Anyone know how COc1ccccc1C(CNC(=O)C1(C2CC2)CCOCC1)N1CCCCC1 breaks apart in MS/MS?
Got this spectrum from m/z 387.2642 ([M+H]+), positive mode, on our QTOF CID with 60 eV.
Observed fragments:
77.0396:26
79.0551:77
81.0708:100
83.0501:17
86.0975:16
91.0549:46
95.0861:49
105.0704:25
107.0860:15
118.0657:23
121.0656:24
150.0920:29
